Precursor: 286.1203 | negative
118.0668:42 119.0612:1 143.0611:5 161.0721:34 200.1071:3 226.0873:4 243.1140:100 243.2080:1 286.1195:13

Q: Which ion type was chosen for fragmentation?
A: [M-H]-
Q: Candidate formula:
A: C15H17N3O3
Q: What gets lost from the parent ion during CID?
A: CHNO (isocyanic acid) to 243.1140
Q: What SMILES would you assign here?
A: CC1CC1C(=O)Nc1ccc(C2CC(=O)NC(=O)N2)cc1
Q: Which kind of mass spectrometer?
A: Bruker timsTOF Pro 2
Q: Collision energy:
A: 20/40/60 eV combined
Q: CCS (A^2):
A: 175.0
